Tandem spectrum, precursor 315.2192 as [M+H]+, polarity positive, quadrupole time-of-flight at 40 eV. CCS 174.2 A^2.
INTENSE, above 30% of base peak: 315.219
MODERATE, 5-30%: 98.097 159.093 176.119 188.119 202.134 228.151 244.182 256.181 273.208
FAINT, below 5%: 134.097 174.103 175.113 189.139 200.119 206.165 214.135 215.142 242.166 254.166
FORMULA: C18H26N4O
SMILES: CC(=O)NCC1CCCN(c2nc(C3CC3)nc3c2CCC3)C1
